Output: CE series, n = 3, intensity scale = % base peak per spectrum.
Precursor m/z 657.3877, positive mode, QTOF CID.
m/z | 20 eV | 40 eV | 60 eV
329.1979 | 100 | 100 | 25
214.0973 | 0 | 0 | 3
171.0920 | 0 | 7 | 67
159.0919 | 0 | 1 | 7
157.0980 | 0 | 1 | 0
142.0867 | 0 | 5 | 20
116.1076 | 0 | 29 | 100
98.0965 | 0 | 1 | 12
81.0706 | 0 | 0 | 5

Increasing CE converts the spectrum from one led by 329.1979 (C18H25N4O2+) to one led by 116.1076 (C6H14NO+).
ADDUCT: [2M+H]+
FRAGMENTS: 329.1979 C18H25N4O2+; 171.0920 C11H11N2+; 142.0867 C7H12NO2+; 116.1076 C6H14NO+; 98.0965 C6H12N+
FORMULA: C18H24N4O2
NAME: (3S,4S)-3-(hydroxymethyl)-4-methyl-N-{[3-(1-methyl-1H-pyrazol-4-yl)phenyl]methyl}pyrrolidine-1-carboxamide
SMILES: CC1CN(C(=O)NCc2cccc(-c3cnn(C)c3)c2)CC1CO
